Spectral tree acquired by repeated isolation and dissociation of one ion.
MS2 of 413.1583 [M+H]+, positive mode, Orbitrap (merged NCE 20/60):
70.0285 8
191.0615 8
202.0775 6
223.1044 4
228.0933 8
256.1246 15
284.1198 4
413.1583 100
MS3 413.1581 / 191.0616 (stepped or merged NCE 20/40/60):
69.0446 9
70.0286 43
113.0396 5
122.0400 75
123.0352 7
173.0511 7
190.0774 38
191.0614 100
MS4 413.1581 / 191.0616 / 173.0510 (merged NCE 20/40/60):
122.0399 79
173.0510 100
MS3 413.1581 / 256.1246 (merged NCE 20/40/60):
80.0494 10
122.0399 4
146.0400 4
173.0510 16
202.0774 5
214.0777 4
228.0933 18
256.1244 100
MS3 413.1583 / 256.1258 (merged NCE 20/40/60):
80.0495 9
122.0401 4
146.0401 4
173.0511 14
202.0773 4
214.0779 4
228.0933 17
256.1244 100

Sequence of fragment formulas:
C22H20F3N4O+, minus C12H12F2N2 gives C10H8FN2O+, minus H2O gives C10H6FN2+
C22H20F3N4O+, minus C7H5F2NO gives C15H15FN3+
FORMULA	C22H19F3N4O
SMILES	c1(N2CCCC(C(=O)Nc3cc(F)cc(F)c3)C2)ccnc(-c2ccc(F)cc2)n1
